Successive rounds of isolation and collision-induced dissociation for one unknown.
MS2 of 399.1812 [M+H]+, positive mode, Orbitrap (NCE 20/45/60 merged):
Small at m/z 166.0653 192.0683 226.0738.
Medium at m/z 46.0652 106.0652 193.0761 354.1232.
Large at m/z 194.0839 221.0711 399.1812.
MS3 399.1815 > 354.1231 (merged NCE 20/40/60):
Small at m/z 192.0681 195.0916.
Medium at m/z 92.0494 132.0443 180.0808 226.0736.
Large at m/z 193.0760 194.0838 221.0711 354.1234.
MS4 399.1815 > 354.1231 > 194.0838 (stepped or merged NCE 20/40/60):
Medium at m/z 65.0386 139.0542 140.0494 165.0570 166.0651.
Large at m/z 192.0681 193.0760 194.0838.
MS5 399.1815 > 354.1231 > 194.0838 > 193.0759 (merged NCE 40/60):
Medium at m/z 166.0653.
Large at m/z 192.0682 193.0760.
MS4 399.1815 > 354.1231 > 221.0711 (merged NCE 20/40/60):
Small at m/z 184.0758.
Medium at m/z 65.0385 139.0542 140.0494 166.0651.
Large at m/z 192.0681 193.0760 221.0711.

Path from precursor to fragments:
C24H23N4O2+ -(C2H7N)-> C22H16N3O2+ -(C9H6NO2)-> C13H10N2+ -(H)-> C13H9N2+
C24H23N4O2+ -(C2H7N)-> C22H16N3O2+ -(C8H7NO)-> C14H9N2O+
1. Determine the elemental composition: C24H22N4O2
2. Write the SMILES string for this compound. CN(C)C(=O)Cc1ccc(NC(=O)c2ccc(-n3cnc4ccccc43)cc2)cc1
